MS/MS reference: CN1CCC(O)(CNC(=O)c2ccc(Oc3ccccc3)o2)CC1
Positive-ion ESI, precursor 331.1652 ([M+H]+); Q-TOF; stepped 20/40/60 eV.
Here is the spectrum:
s (30-100%): 187.0398, 313.1552, 331.1656 | m (5-30%): 77.0386, 103.0544, 110.0968, 131.0496, 270.1129 | w (0-5%): 94.0655, 153.1029, 171.1137, 176.0714
CCS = 187.9
